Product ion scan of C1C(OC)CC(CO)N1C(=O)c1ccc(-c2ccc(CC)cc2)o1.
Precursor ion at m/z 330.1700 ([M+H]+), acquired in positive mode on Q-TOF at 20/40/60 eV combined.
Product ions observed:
strong (>30%): 143.087 199.076 330.170
medium (5-30%): 114.092 128.063
weak (<5%): 82.066 115.055 127.055 298.145 312.161
Collision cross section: 182.8
